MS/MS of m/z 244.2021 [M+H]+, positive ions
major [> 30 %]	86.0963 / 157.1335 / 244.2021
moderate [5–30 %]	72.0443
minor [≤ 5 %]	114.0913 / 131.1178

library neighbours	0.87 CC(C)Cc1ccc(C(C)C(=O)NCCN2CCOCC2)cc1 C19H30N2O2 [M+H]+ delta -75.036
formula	C12H25N3O2
precursor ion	C12H26N3O2+
fragments	157.1335 C8H17N2O+; 86.0963 C5H12N+; 72.0443 C3H6NO+
smiles	C1COCCN1CCNC(=O)C(N)C(C)CC
instrument	Orbitrap ID-X
collision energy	NCE 20%
